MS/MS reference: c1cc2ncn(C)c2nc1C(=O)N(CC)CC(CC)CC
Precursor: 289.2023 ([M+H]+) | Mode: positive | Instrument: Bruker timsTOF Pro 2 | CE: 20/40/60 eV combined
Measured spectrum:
- large (>30%): 132.056 [C7H6N3+], 133.064, 289.203 [C16H25N4O+]
- medium (5-30%): 134.071 [C7H8N3+], 160.051 [C8H6N3O+], 160.087, 205.109 [C10H13N4O+]
- small (<5%): 177.078 [C8H9N4O+]
Collision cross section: 178.4
